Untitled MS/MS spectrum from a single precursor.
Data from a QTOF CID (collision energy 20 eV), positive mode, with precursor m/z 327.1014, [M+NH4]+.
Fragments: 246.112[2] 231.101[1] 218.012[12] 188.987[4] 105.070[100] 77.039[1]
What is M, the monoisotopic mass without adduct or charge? 309.0671. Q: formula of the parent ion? C14H19N2O5S+. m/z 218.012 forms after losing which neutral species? C7H11N. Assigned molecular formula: C14H15NO5S. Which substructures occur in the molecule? ester; methoxy; sulfonamide; benzene ring; furan. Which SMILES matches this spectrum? COC(=O)c1ccc(S(=O)(=O)NCc2ccccc2C)o1.
